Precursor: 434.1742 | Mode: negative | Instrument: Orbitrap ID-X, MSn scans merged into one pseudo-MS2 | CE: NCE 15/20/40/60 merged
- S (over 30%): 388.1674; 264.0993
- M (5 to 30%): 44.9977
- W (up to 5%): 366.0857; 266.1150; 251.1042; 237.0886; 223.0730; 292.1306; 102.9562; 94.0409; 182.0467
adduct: [M+HCOO]-
formula: C21H20FN7
groups: benzene ring; pyridine; pyrazole; aryl fluoride
smiles: c1(-c2cnn(C)c2)cc(Nc2cnccn2)nc(NC(C)c2ccc(F)cc2)c1
name: ilginatinib
